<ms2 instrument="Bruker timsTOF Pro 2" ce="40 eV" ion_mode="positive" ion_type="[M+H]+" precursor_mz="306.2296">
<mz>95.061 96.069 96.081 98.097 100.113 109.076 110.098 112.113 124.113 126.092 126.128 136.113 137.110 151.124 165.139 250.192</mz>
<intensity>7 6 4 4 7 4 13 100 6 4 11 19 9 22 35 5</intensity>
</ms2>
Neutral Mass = 305.2216
Precursor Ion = C16H28N5O+
Formula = C16H27N5O
Rdbe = 6
Smiles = CC1CCN(Cc2cn(CC(=O)NCC3CCC3)nn2)CC1
